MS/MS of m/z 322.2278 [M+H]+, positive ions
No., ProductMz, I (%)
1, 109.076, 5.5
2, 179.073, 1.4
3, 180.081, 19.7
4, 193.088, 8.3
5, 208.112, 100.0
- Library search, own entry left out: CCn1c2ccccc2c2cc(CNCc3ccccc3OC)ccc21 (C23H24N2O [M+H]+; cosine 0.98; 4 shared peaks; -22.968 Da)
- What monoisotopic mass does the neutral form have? 321.2205
- State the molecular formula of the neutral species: C21H27N3
- Can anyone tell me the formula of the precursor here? C21H28N3+
- 2D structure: CCn1c2ccccc2c2cc(CNCC3CCNCC3)ccc21
- Instrument: Orbitrap ID-X
- Collision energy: NCE 60
